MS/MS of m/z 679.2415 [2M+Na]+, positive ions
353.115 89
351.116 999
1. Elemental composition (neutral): C15H21FN2O3S
2. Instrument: Bruker timsTOF Pro 2
3. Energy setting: 20/40/60 eV combined
4. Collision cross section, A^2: 249.0
